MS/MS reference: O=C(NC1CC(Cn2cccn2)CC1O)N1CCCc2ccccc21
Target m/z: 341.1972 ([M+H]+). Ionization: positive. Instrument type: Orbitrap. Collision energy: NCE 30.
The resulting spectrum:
323.187:13[C19H23N4O+] 208.108:81[C10H14N3O2+] 190.097:28[C10H12N3O+] 160.075:23[C10H10NO+] 149.059:17 147.091:22[C9H11N2+] 134.096:100[C9H12N+] 79.054:21[C6H7+] 72.080:9[C4H10N+] 70.065:19[C4H8N+] 69.044:42[C3H5N2+]
